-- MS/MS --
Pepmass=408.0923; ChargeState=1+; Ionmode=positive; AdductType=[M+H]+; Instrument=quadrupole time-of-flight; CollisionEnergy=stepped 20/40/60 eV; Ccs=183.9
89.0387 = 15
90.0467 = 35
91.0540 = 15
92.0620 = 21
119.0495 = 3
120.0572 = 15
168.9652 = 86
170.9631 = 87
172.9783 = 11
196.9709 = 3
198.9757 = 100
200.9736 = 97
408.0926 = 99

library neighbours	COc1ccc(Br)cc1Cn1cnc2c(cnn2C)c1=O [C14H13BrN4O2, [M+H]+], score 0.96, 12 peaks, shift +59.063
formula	C18H22BrN3O3
fragments	198.9757 C8H8BrO+, 168.9652 C7H6Br+, 92.0620 C7H8+, 90.0467 C7H6+, 89.0387 C7H5+
diagnostic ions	91.0540 = benzyl/tropylium
rdbe	9
groups	amide, methoxy, benzene ring, aryl bromide
smiles	CCCCn1nc(C(=O)N(C)Cc2cc(Br)ccc2OC)ccc1=O
